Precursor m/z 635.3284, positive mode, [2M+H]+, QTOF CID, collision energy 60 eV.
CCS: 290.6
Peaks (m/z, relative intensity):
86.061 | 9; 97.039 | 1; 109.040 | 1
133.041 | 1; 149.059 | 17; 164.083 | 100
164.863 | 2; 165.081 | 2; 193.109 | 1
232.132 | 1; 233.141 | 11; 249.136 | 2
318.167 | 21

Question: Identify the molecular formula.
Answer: C14H19N7O2
Question: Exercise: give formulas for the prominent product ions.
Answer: 318.167 C14H20N7O2+, 233.141 C12H17N4O+, 164.083 C8H10N3O+
Question: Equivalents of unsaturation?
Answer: 9
Question: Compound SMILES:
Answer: CN(C)c1ccc(NC(=O)N2CC(O)C(n3ccnn3)C2)cn1
